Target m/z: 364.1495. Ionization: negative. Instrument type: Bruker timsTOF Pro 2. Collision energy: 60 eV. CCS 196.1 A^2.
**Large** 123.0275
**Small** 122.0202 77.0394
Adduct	[M-H]-
Neutral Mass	365.1562
Candidate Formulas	C21H23N3OS (+1.6 ppm), C16H18F3N7 (-2.2 ppm), C10H26ClF2N7OS (-2.3 ppm), C17H29ClFNO2S (-6.5 ppm); 68 CHNOPSFCl formulas within 10 ppm
Formula	C21H23N3OS
Fragments	123.0275 C7H7S-
Groups	amide; thioether; benzene ring; pyrazole
Name	3-(benzylsulfanyl)-N-(3,5-dimethyl-1-phenyl-1H-pyrazol-4-yl)propanamide
Smiles	Cc1nn(-c2ccccc2)c(C)c1NC(=O)CCSCc1ccccc1
